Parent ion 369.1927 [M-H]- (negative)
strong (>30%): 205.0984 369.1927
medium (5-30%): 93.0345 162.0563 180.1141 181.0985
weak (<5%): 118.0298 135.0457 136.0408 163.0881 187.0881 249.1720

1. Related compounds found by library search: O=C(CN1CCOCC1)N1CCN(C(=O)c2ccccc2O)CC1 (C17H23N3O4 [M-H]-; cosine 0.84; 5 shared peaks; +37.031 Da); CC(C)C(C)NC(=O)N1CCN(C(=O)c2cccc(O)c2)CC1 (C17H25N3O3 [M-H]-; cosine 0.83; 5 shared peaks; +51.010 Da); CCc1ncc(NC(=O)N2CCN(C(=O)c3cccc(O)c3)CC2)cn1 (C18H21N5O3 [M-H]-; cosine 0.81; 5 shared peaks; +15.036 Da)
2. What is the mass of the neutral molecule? 370.2005
3. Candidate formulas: C16H31FO8 (-0.9 ppm), C20H26N4O3 (-1.4 ppm), C19H34Cl2F2 (-1.6 ppm), C17H33ClF2N2S (-5.7 ppm), C11H31N8O2PS (-7.7 ppm); 57 CHNOPSFCl formulas within 10 ppm
4. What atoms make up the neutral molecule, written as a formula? C20H26N4O3
5. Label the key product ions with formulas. 249.1720 C13H21N4O-, 205.0984 C11H13N2O2-, 180.1141 C9H14N3O-, 162.0563 C9H8NO2-, 93.0345 C6H5O-
6. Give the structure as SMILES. Cc1nn(C)c(C)c1CCC(=O)N1CCN(C(=O)c2ccccc2O)CC1
7. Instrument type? Bruker timsTOF Pro 2
8. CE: 20/40/60 eV combined
9. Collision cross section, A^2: 187.8
